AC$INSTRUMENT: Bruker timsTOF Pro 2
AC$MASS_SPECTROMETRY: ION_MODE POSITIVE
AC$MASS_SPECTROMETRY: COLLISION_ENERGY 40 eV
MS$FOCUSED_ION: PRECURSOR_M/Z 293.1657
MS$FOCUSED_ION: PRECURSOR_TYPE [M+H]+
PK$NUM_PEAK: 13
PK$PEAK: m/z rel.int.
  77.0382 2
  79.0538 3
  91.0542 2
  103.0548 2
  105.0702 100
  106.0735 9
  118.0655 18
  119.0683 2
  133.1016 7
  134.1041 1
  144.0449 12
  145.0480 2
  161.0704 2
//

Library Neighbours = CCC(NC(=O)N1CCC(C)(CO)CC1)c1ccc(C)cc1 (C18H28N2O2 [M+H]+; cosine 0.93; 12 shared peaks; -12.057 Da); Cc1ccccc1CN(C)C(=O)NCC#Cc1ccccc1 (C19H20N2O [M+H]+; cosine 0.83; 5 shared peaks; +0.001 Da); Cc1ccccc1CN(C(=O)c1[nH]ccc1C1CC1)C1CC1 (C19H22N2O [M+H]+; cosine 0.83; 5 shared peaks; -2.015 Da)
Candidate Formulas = C17H25O2P (-2.7 ppm), C19H20N2O (+2.9 ppm), C13H22F2N2O3 (-4.9 ppm), C11H24N4O3S (+5.2 ppm), C14H26FO3P (-6.6 ppm); 15 CHNOPSFCl formulas within 10 ppm
Formula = C19H20N2O
Fragments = 144.0449 C9H6NO+, 118.0655 C8H8N+, 105.0702 C8H9+
Groups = amide, benzene ring, indole
Smiles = CCC(NC(=O)c1c[nH]c2ccccc12)c1ccc(C)cc1
